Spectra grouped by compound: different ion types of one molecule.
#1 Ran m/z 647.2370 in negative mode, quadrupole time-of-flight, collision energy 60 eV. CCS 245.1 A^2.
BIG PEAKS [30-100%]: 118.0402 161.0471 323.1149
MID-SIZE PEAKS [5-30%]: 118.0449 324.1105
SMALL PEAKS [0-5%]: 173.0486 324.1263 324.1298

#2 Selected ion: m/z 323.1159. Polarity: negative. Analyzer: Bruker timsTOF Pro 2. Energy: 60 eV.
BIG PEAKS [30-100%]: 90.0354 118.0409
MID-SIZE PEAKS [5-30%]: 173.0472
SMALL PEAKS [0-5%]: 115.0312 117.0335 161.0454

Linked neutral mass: 324.1221 from 647.2370 as [2M-H]-, 324.1232 from 323.1159 as [M-H]-
{"formula": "C17H16N4O3", "fragments": "from the [2M-H]- precursor, 323.1149 C17H15N4O3-; 173.0486 C8H5N4O-; 161.0471 C7H5N4O-; 118.0402 C6H4N3-", "smiles": "O=C(NCC(Cc1ccccc1)C(=O)O)c1ccc2[nH]nnc2c1"}
